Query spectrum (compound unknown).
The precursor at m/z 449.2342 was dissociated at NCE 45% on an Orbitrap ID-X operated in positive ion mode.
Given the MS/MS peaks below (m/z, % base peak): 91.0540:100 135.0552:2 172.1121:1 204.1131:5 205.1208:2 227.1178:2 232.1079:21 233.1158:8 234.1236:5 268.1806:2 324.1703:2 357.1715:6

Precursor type [M+H]+; M(neutral) = 449.2342 - 1.0073 = 448.2269 Da.
A 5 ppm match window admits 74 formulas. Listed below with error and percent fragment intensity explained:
C16H27F3N10O2 -0.3 ppm, 99%
C21H30ClFN8 +0.7 ppm, 100%
C26H29FN4O2 -1.2 ppm, 100%
Coverage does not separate C26H29FN4O2 from C21H30ClFN8; the formula is C26H29FN4O2 (-1.2 ppm, RDBE 14).
Assign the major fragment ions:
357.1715 C22H21N4O+, loss of C4H9FO
233.1158 C12H15N3O2+, loss of C14H15FN
232.1079 C12H14N3O2+, loss of C14H16FN
204.1131 C11H14N3O+, loss of C15H16FNO
91.0540 C7H7+, loss of C19H23FN4O2; benzyl/tropylium
Substructure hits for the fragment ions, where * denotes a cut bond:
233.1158 *C(=O)Cn1c(C(C)C)nc2c(c1=O)CCN(*)C2
232.1079 *C(=O)Cn1c(C(C)C)nc2c(c1=O)CCN(*)C2
91.0540 *Cc1ccccc1
The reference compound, CC(C)c1nc2c(c(=O)n1CC(=O)NCc1ccc(F)cc1)CCN(Cc1ccccc1)C2, has the formula C26H29FN4O2.
